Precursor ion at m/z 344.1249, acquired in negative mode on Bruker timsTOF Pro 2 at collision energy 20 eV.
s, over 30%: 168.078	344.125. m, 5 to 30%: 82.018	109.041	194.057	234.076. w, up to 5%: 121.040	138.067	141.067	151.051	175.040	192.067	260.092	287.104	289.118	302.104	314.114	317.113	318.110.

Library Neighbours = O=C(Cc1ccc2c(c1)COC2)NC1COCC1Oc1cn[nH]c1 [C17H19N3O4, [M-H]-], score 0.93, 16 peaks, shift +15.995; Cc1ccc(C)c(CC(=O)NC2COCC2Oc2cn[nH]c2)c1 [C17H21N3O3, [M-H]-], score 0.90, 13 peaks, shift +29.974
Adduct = [M-H]-
Formula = C17H19N3O5
Fragments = 234.076 C12H12NO4-; 194.057 C8H8N3O3-; 168.078 C7H10N3O2-; 109.041 C5H5N2O-; 82.018 C3H2N2O-
Rdbe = 10
Smiles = O=C(Cc1ccc2c(c1)OCCO2)NC1COCC1Oc1cn[nH]c1
Name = 2-(2,3-dihydro-1,4-benzodioxin-6-yl)-N-[(3S,4S)-4-(1H-pyrazol-4-yloxy)oxolan-3-yl]acetamide
